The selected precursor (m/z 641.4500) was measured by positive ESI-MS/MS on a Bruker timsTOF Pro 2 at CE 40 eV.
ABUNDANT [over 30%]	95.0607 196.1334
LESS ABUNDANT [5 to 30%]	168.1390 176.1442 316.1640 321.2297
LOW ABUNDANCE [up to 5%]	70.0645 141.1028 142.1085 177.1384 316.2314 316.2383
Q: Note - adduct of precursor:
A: [2M+H]+
Q: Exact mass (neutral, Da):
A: 320.2212
Q: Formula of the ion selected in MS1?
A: C34H57N8O4+
Q: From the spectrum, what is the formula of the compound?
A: C17H28N4O2
Q: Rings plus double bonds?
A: 6
Q: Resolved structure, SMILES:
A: CN(Cc1cnn(C)c1)C(=O)C1CCCN1C(=O)CC(C)(C)C
